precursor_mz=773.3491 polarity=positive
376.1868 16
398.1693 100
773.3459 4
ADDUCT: [2M+Na]+
NEUTRAL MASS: 375.1794
FORMULA: C19H25N3O5
PRECURSOR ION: C38H50N6NaO10+
INSTRUMENT: Bruker timsTOF Pro 2
COLLISION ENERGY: 20 eV
CCS: 270.5
